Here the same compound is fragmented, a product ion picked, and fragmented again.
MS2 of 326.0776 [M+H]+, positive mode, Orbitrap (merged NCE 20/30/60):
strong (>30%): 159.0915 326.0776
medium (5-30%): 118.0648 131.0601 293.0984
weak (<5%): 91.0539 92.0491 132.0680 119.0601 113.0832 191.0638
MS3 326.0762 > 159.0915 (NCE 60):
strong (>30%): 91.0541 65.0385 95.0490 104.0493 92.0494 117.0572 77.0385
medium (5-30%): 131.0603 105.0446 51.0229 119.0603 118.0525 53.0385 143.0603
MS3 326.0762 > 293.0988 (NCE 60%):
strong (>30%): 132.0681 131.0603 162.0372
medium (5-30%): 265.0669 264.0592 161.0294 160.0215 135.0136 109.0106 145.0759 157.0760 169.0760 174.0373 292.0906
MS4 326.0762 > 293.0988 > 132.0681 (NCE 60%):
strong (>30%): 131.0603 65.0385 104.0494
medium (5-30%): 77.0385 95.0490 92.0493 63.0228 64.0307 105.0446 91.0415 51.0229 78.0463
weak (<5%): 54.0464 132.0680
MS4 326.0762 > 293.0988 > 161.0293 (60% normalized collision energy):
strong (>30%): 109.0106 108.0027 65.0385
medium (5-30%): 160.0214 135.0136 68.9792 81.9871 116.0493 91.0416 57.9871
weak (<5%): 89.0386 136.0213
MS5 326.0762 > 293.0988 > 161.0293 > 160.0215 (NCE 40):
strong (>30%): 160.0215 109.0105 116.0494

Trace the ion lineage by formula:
C17H16N3S2+ -(C7H5NS2)-> C10H11N2+
C17H16N3S2+ -(HS)-> C17H15N3S+ -(C9H7NS)-> C8H8N2+
C17H16N3S2+ -(HS)-> C17H15N3S+ -(C8H8N2)-> C9H7NS+ -(H)-> C9H6NS+
Formula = C17H15N3S2
Smiles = c1ccc2nc(SCc3nc4ccccc4n3CC)sc2c1
